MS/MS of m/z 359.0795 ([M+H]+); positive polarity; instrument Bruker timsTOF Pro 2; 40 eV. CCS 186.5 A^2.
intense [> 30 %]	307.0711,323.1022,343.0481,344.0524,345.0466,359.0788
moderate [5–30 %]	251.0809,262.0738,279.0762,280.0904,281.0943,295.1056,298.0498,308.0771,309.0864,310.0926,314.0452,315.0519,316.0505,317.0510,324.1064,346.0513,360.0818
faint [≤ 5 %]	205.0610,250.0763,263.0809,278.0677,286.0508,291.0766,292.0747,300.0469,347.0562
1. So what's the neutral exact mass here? 358.0720
2. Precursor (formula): C18H16ClN2O4+
3. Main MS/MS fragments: 343.0481 C17H12ClN2O4+, 323.1022 C18H15N2O4+, 315.0519 C16H12ClN2O3+, 314.0452 C16H11ClN2O3+, 309.0864 C17H13N2O4+, 308.0771 C17H12N2O4+, 307.0711 C17H11N2O4+, 279.0762 C16H11N2O3+
4. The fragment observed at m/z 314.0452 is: C16H11ClN2O3+
5. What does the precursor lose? ClH (hydrogen chloride) to 323.1022
6. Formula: C18H15ClN2O4
7. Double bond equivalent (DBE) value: 12
8. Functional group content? phenol, methoxy, benzene ring, pyrimidine
9. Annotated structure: COc1cc2nc(C(Cl)=Cc3ccc(O)cc3)[nH]c(=O)c2cc1OC
10. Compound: 2-[1-chloro-2-(4-hydroxyphenyl)ethenyl]-6,7-dimethoxy-3,4-dihydroquinazolin-4-one
